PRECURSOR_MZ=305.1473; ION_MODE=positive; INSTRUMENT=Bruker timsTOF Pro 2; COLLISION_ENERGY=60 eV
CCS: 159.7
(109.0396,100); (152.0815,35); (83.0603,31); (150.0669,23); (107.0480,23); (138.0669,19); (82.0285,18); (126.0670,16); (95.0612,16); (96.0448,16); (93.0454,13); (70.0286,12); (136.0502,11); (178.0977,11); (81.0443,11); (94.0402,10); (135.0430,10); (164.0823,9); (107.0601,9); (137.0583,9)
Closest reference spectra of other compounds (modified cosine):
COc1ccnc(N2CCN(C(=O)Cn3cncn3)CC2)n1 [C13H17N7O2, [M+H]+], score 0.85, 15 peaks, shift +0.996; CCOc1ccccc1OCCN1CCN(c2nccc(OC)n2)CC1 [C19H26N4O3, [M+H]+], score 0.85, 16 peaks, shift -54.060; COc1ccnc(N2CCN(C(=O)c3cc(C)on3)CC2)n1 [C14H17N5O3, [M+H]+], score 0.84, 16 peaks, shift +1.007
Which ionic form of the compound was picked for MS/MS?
[M+H]+
Mass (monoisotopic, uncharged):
304.1396
Determine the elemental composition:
C12H16N8O2
Substructures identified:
amide, methoxy, piperazine, pyrimidine
What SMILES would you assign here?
COc1ccnc(N2CCN(C(=O)Cn3cnnn3)CC2)n1
